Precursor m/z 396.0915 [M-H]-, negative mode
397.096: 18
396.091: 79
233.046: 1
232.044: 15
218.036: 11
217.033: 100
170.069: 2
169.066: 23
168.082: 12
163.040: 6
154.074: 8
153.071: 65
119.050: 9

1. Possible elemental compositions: C21H19NO5S (+1.0 ppm), C16H20ClF4N3S (-3.7 ppm), C18H18ClF2N3O3 (-4.3 ppm), C19H22ClFNO3P (-5.6 ppm), C11H20ClF4N5O2S (+6.4 ppm); 170 CHNOPSFCl formulas within 10 ppm
2. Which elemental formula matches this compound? C21H19NO5S
3. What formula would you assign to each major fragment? 232.044 C12H10NO2S-; 217.033 C12H9O2S-; 163.040 C9H7O3-; 153.071 C12H9-; 119.050 C8H7O-
4. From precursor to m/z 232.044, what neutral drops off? C9H8O3
5. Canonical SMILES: O=C(O)C(Cc1ccc(O)cc1)NS(=O)(=O)c1ccc(-c2ccccc2)cc1
6. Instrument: Bruker timsTOF Pro 2
7. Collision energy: stepped 20/40/60 eV
8. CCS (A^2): 199.2
